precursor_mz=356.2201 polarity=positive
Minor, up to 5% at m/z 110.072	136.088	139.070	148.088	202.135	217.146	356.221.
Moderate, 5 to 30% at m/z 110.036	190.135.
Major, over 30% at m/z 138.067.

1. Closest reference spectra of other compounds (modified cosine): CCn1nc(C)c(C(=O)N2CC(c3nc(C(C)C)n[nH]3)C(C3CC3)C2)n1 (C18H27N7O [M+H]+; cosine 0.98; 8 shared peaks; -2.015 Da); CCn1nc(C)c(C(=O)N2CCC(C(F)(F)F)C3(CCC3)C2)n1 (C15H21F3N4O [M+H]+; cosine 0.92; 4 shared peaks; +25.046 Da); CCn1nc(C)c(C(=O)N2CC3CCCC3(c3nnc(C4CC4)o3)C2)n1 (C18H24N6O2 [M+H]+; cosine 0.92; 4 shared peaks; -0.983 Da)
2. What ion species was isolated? [M+H]+
3. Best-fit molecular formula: C18H25N7O
4. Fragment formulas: 202.135 C12H16N3+; 190.135 C11H16N3+; 138.067 C6H8N3O+; 110.036 C4H4N3O+
5. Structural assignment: CCn1nc(C)c(C(=O)N2CC(c3nc(C4CC4)n[nH]3)C(C3CC3)C2)n1
6. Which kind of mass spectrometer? Bruker timsTOF Pro 2
7. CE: 40 eV
8. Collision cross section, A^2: 188.4
